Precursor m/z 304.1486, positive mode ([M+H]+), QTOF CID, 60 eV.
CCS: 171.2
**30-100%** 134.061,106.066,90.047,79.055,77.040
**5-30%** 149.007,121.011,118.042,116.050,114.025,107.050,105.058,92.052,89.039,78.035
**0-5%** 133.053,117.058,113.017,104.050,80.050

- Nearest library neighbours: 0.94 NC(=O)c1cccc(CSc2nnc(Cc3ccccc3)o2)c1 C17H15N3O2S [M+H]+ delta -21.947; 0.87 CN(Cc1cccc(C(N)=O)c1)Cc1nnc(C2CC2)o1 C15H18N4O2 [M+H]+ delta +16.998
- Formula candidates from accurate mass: C10H20F3N3O4 (+2.4 ppm), C16H21N3OS (+2.6 ppm), C18H22ClNO (+7.7 ppm), C8H20ClF2N7O (+9.0 ppm), C9H22FN3O7 (-9.4 ppm); 29 CHNOPSFCl formulas within 10 ppm
- Which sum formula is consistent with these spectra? C16H21N3OS
- Major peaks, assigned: 134.061 C8H8NO+, 106.066 C7H8N+, 77.040 C6H5+
- Characteristic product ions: 77.040 = phenyl
- Deduced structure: Cn1ccnc1SCc1cccc(C(=O)NC(C)(C)C)c1
- Proposed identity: N-tert-butyl-3-{[(1-methyl-1H-imidazol-2-yl)sulfanyl]methyl}benzamide
